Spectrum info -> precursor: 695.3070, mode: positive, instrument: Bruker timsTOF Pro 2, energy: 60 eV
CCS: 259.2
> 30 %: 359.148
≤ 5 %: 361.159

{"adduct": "[2M+Na]+", "formula": "C19H20N4O2", "fragments": "359.148 C19H20N4NaO2+"}
